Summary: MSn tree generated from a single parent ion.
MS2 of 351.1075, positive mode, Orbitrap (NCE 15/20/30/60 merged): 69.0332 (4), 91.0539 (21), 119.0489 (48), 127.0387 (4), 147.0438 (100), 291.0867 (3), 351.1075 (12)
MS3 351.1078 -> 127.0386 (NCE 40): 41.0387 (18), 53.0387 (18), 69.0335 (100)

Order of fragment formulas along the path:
C17H19O8+ -(C11H12O5)-> C6H7O3+
{"adduct": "[M+H-H2O]+", "formula": "C17H20O9", "smiles": "CC(=O)OC1C(O)C(CO)OC(O)C1OC(=O)C=Cc1ccc(O)cc1"}
